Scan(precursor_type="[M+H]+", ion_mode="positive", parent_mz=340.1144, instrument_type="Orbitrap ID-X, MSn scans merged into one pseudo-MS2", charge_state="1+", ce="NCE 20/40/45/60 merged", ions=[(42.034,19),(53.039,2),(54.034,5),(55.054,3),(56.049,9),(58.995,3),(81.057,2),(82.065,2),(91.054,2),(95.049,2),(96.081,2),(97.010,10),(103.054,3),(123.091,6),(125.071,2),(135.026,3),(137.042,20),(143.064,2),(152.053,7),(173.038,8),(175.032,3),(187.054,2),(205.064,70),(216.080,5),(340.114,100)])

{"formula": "C15H21N3O2S2", "smiles": "C(C)(C)c1nc(S(=O)(=O)N2CCC(c3ccsc3)C2)cn1C"}
